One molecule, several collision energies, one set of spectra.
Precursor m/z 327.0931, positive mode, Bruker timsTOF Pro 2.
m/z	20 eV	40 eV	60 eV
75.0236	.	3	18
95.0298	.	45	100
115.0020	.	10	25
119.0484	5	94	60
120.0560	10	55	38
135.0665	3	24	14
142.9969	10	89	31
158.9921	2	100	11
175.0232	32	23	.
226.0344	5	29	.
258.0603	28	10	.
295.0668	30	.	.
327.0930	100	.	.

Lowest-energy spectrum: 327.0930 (C13H16FN4O3S+) on top. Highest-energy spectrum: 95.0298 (C6H4F+) on top.
{"adduct": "[M+H]+", "fragments": "295.0668 C12H12FN4O2S+, 258.0603 C11H13FNO3S+, 226.0344 C10H9FNO2S+, 158.9921 C6H4FO2S+, 142.9969 C6H4FOS+, 135.0665 C6H7N4+, 120.0560 C6H6N3+, 115.0020 C5H4FS+", "formula": "C13H15FN4O3S", "smiles": "COC1CC(c2ncn[nH]2)N(S(=O)(=O)c2ccccc2F)C1", "name": "5-[(2S,4R)-1-(2-fluorobenzenesulfonyl)-4-methoxypyrrolidin-2-yl]-1H-1,2,4-triazole"}
